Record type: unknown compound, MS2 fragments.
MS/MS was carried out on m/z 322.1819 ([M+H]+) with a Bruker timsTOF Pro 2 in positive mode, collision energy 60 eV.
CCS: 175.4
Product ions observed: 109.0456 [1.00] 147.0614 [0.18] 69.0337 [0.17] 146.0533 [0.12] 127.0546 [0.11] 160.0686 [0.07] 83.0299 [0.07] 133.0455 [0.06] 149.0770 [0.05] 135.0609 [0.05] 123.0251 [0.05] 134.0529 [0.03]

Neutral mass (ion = [M+H]+): 322.1819 - 1.0073 = 321.1746 Da.
Candidates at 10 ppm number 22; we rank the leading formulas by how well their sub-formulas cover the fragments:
C18H24FNO3 +1.9 ppm, 100%
C16H21F2N5 -5.8 ppm, 89%
C11H21F2N7O2 +6.7 ppm, 80%
C12H25FN5O2P +5.1 ppm, 74%
C13H22F3N5O -9.4 ppm, 74%
C18H24FNO3 was retained as the molecular formula: +1.9 ppm, RDBE 7, best fragment agreement.
Annotated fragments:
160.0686 C11H9F+, loss of C7H16NO3
147.0614 C10H8F+, loss of C8H17NO3
146.0533 C10H7F+, loss of C8H18NO3
133.0455 C9H6F+, loss of C9H19NO3
127.0546 C10H7+, loss of C8H18FNO3
109.0456 C7H6F+, loss of C11H19NO3; fluorobenzyl
69.0337 C4H5O+, loss of C14H20FNO2
Explained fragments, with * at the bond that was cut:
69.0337 *C1CCOC1*
The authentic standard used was N-{[4-(4-fluorophenyl)oxan-4-yl]methyl}-2-methyloxolane-3-carboxamide, C18H24FNO3, SMILES CC1OCCC1C(=O)NCC1(c2ccc(F)cc2)CCOCC1.
A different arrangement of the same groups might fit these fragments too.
